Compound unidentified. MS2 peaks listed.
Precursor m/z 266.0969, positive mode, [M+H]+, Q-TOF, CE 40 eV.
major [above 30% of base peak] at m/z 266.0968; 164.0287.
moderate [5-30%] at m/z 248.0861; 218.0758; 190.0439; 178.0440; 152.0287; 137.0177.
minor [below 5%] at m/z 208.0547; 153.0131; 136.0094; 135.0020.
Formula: C12H15N3O2S
Smiles: OCC1CN(c2ncnc3sccc23)CCC1O
